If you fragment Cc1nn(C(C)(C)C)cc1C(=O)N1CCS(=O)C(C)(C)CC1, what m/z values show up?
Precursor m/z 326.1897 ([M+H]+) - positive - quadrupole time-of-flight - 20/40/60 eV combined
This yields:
strong (>30%): 109.0406 [C5H5N2O+] 270.1276 [C12H20N3O2S+] 326.1901 [C16H28N3O2S+]
medium (5-30%): 88.0225 [C3H6NS+] 144.0851 [C7H14NS+] 165.1029 [C9H13N2O+] 202.0652
weak (<5%): 76.0225 [C2H6NS+] 77.0061 [C2H5OS+] 106.0327 [C3H8NOS+] 162.0954 [C7H16NOS+] 214.0651 252.1175 [C12H18N3OS+]
CCS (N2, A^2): 180.4
